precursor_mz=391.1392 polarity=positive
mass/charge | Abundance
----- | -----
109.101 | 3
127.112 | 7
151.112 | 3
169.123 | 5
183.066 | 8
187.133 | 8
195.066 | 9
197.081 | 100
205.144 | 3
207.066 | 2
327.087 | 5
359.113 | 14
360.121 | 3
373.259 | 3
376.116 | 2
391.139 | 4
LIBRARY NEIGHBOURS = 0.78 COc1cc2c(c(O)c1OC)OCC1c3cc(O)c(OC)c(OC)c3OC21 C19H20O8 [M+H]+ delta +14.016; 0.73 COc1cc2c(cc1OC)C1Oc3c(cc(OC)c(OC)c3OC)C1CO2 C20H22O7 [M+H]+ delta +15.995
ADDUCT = [M+H]+
CANDIDATE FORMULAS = C16H18F4N4O3 (+1.1 ppm), C20H22O8 (+1.2 ppm), C11H16F2N10O4 (-1.2 ppm), C20H21F2N2O2P (+2.7 ppm), C21H23FO4S (+4.7 ppm); 71 CHNOPSFCl formulas within 5 ppm
FORMULA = C20H22O8
PRECURSOR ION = C20H23O8+
NEUTRAL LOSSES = CH4O (methanol) to 359.113
CLASS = Isoflavonoids / Isoflavanquinones
GROUPS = ketone; methoxy; benzene ring
SMILES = COC1=C(OC)C(=O)C(C2COc3c(cc(OC)c(OC)c3OC)C2)=CC1=O
NAME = Abruquinone b
MAIN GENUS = Abrus
INSTRUMENT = Orbitrap ID-X
COLLISION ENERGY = NCE 15
